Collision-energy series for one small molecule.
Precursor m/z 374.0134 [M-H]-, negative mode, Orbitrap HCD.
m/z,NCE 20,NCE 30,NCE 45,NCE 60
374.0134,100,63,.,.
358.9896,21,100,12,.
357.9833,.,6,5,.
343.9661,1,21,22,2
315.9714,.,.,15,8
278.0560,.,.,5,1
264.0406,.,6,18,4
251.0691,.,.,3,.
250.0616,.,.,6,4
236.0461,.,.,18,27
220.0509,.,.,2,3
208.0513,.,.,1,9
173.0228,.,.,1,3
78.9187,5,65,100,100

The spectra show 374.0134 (C16H13BrN3O3-) as the strongest signal at low energy, with 78.9187 (Br-) taking its place at high energy.
1. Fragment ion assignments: 358.9896 C15H10BrN3O3-, 343.9661 C14H7BrN3O3-, 315.9714 C13H7BrN3O2-, 78.9187 Br-
2. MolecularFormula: C16H14BrN3O3
3. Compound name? WHI-P154
4. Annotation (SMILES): COc1cc2ncnc(Nc3ccc(O)c(Br)c3)c2cc1OC
